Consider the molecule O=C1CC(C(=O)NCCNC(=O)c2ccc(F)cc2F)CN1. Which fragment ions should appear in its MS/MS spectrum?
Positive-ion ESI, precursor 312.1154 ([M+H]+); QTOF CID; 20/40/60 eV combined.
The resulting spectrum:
113.0208:216[C6H3F2+] 125.0719:46 126.0566:95 138.0566:24 141.0161:999[C7H3F2O+] 154.0984:41 155.0831:83 183.0740:63[C9H9F2N2+] 184.0582:335[C9H8F2NO+] 283.0900:187[C13H13F2N2O3+] 312.1167:238[C14H16F2N3O3+]
